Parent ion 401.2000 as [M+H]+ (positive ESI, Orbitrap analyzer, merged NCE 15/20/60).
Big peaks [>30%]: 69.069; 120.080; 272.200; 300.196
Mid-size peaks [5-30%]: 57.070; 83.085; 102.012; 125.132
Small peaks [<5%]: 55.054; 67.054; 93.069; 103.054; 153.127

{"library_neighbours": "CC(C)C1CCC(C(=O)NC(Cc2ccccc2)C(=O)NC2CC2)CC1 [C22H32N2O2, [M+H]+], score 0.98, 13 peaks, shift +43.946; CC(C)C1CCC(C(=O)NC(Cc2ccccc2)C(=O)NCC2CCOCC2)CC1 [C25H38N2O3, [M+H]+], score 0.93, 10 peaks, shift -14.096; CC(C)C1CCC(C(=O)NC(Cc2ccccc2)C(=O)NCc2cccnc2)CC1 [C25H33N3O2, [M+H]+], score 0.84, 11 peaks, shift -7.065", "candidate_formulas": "C13H24N10O5 (-1.0 ppm), C21H28N4O2S (-1.4 ppm), C22H34Cl2O2 (-2.2 ppm), C21H25FN4O3 (+4.1 ppm); 46 CHNOPSFCl formulas within 5 ppm", "formula": "C21H28N4O2S", "fragments": "300.196 C19H26NO2+, 272.200 C18H26NO+, 125.132 C9H17+, 120.080 C8H10N+, 102.012 C2H4N3S+, 83.085 C6H11+, 69.069 C5H9+, 57.070 C4H9+", "groups": "amide; benzene ring", "smiles": "CC(C)C1CCC(C(=O)NC(Cc2ccccc2)C(=O)Nc2nncs2)CC1", "name": "N-)(2R)-1-oxo-3-phenyl-1-(1,3,4-thiadiazol-2-ylamino)propan-2-yl(-4-propan-2-ylcyclohexane-1-carboxamide"}
